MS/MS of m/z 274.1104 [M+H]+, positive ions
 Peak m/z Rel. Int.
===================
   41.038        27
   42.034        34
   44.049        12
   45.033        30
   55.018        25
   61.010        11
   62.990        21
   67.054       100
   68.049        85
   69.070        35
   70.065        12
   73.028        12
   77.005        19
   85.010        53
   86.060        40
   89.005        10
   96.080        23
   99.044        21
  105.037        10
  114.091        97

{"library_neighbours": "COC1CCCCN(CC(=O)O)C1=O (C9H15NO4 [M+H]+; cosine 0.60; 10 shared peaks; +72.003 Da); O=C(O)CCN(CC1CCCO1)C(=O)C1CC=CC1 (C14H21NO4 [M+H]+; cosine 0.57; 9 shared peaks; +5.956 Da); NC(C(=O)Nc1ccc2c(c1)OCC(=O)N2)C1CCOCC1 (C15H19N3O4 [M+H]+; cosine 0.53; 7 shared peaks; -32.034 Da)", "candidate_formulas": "C12H19NO4S (-1.3 ppm), C13H12FN5O (+2.0 ppm), C10H13F2N5O2 (-2.2 ppm), C11H17FN3O2P (-4.1 ppm), C12H17ClFN3O (-4.7 ppm); 10 CHNOPSFCl formulas within 5 ppm", "formula": "C12H19NO4S", "smiles": "O=C(C1CCCCS1(=O)=O)N1CCOCC12CC2", "instrument": "Orbitrap ID-X", "collision_energy": "60% (normalized)"}
